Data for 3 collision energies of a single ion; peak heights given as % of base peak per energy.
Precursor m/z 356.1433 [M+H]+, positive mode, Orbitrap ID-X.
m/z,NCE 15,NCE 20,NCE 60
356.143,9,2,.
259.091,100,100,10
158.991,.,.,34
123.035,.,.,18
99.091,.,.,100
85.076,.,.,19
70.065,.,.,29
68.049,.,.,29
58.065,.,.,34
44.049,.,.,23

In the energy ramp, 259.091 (C11H16FN2O2S+) starts as the base peak and 99.091 (C5H11N2+) ends as it.
- What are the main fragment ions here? 259.091 C11H16FN2O2S+; 158.991 C6H4FO2S+; 99.091 C5H11N2+; 85.076 C4H9N2+; 70.065 C4H8N+; 68.049 C4H6N+; 58.065 C3H8N+; 44.049 C2H6N+
- Empirical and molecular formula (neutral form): C16H22FN3O3S
- What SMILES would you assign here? O=C(NC1CCC1)N1CCCN(S(=O)(=O)c2ccc(F)cc2)CC1
